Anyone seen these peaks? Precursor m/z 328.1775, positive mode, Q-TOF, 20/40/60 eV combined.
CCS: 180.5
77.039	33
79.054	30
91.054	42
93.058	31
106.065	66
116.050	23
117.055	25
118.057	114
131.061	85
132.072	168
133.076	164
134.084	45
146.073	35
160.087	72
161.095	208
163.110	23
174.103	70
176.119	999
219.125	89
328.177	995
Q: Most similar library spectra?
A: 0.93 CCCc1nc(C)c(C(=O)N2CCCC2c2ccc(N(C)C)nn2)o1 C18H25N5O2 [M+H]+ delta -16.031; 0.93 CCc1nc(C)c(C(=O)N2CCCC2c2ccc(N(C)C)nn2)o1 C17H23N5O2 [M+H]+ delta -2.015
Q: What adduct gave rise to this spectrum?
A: [M+H]+
Q: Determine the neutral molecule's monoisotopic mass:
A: 327.1695
Q: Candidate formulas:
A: C17H21N5O2 (+2.1 ppm), C14H27F2NO3S (+6.9 ppm), C10H26FN7S2 (+8.3 ppm); 30 CHNOPSFCl formulas within 10 ppm
Q: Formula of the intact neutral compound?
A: C17H21N5O2
Q: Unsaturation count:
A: 10
Q: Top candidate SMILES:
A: CN(C)c1ccc(C2CCCN2C(=O)c2ocnc2C2CC2)nn1
Q: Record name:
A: 6-[1-(4-cyclopropyl-1,3-oxazole-5-carbonyl)pyrrolidin-2-yl]-N,N-dimethylpyridazin-3-amine
